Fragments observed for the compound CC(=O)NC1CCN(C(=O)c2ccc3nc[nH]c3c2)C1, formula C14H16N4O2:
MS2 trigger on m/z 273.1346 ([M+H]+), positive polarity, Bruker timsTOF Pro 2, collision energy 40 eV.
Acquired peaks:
strong (>30%): 145.040 [C8H5N2O+] 117.045 [C7H5N2+]
medium (5-30%): 90.034
CCS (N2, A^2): 162.6
